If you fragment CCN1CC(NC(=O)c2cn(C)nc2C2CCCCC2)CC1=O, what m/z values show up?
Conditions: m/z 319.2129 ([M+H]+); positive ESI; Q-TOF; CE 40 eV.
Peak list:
83.061=3 C4H7N2+
84.045=9 C4H6NO+
109.040=2 C5H5N2O+
112.076=100 C6H10NO+
123.056=4 C6H7N2O+
126.066=3 C5H8N3O+
163.124=3 C10H15N2+
165.139=6 C10H17N2+
173.108=19 C11H13N2+
191.118=14 C11H15N2O+
208.145=13 C11H18N3O+
Collision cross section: 185.8
